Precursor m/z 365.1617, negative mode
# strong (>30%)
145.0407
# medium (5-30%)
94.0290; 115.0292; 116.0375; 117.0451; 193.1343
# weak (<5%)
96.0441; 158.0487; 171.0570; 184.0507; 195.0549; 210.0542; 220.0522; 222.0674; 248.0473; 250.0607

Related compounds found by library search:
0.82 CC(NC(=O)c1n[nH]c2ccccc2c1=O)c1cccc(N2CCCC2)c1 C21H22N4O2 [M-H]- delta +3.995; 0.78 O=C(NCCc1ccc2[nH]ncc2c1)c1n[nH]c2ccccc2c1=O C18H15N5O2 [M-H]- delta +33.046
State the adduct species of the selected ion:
[M-H]-
Anyone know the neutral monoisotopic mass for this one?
366.1692
Which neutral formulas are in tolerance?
C20H22N4O3 (-0.6 ppm), C19H30Cl2F2 (-0.8 ppm), C18H21F3N4O (+6.1 ppm), C8H19F5N10O (+7.2 ppm); 66 CHNOPSFCl formulas within 10 ppm
Assigned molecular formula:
C20H22N4O3
What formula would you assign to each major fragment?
220.0522 C13H6N3O-; 193.1343 C11H17N2O-; 184.0507 C10H6N3O-; 145.0407 C8H5N2O-; 117.0451 C7H5N2-; 115.0292 C7H3N2-; 96.0441 C5H6NO-; 94.0290 C5H4NO-
Loss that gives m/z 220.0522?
C7H15NO2
Proposed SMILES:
CN1CCC(N(Cc2ccco2)C(=O)c2n[nH]c3ccccc3c2=O)CC1
Instrument:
Bruker timsTOF Pro 2
Which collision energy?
60 eV
Collision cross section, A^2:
199.9
